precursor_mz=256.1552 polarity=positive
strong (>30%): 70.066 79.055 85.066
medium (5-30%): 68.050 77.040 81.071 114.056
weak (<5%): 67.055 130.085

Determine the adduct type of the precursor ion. [M+H]+. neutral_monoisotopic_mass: 255.1471. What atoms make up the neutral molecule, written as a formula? C13H21NO4. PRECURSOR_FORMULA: C13H22NO4+. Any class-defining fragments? 70.066 = pyrrolinium (proline/pyrrolidine immonium). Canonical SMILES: O=C(O)CC1CCCN1C(=O)CC1CCCCO1. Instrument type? Bruker timsTOF Pro 2. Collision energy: 60 eV.
